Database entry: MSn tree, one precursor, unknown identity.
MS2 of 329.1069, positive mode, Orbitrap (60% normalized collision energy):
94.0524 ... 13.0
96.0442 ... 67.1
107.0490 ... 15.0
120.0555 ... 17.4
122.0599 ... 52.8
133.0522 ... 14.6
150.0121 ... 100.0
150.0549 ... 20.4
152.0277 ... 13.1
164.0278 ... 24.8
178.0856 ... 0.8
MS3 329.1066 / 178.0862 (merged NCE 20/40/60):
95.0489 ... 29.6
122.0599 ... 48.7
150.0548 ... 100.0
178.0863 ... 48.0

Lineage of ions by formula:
C16H17N4O2S+, minus C6H5N3S gives C10H12NO2+
Ion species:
[M+H]+
Assigned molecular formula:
C16H16N4O2S
Canonical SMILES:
c1cc(OCC)ccc1NC(=O)CSc1nnc2ccccn12
Best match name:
N-(4-ethoxyphenyl)-2-([1,2,4]triazolo[4,3-a]pyridin-3-ylsulfanyl)acetamide
